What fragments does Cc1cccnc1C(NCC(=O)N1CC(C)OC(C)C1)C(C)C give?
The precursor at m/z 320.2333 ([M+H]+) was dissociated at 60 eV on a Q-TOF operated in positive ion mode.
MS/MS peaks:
mz,intensity,formula
65.0388,3,C5H5+
77.0391,11,C6H5+
79.0546,16,C6H7+
91.0539,5,C7H7+
92.0498,20,C6H6N+
94.0657,6,C6H8N+
98.0968,4,C6H12N+
106.0655,73,C7H8N+
107.0734,94,C7H9N+
117.0577,9,C8H7N+
118.0656,100,C8H8N+
120.0811,13,C8H10N+
131.0733,3,C9H9N+
132.0813,51,C9H10N+
133.0877,26,C9H11N+
148.1126,78,C10H14N+
Collision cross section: 184.0
